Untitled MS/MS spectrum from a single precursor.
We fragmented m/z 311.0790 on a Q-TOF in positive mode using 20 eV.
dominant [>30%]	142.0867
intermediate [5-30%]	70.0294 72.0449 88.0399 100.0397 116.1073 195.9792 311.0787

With [M+H]+ as the ion type, we get M = 311.0790 - 1.0073 = 310.0717.
Formula: C10H13F3N4O2S, +1.9 ppm, RDBE 5 (one of 68 candidates at 10 ppm).
Interpreting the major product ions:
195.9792 C4HF3N3OS+, loss of C6H13NO
142.0867 C7H12NO2+, loss of C3H2F3N3S
116.1073 C6H14NO+, loss of C4F3N3OS
88.0399 C3H6NO2+, loss of C7H8F3N3S
72.0449 C3H6NO+, loss of C7H8F3N3OS
The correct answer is 3-ethyl-N-[5-(trifluoromethyl)-1,3,4-thiadiazol-2-yl]morpholine-4-carboxamide, C10H13F3N4O2S, SMILES CCC1COCCN1C(=O)Nc1nnc(C(F)(F)F)s1.
